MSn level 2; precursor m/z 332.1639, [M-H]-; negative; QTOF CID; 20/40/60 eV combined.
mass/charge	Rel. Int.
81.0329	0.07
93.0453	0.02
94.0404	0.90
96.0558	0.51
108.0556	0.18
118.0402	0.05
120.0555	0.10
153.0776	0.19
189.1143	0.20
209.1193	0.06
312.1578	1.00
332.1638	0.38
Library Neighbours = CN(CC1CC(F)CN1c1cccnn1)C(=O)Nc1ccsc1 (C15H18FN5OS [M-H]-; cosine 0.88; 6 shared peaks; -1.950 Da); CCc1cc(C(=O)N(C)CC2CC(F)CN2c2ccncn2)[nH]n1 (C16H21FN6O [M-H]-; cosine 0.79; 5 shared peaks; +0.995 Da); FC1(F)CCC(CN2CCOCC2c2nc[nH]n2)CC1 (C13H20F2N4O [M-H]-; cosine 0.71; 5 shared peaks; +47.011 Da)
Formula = C15H20FN7O
Precursor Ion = C15H19FN7O-
Groups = urea; pyrrolidine; pyrazole
Smiles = CN(CC1CC(F)CN1c1cccnn1)C(=O)Nc1ccnn1C
